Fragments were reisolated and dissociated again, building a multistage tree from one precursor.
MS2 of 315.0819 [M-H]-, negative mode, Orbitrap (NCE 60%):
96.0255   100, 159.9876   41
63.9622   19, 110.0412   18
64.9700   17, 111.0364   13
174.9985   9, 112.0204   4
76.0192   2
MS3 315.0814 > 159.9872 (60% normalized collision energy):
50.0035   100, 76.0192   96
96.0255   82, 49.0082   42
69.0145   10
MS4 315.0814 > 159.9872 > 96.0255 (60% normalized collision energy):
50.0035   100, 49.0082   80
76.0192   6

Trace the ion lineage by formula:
C13H16FN2O4S- -(C8H13NO2)-> C5H3FNO2S- -(O2S)-> C5H3FN-
Chemical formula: C13H17FN2O4S. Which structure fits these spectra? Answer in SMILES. CCC1(C(=O)O)CCN(S(=O)(=O)c2cncc(F)c2)CC1.
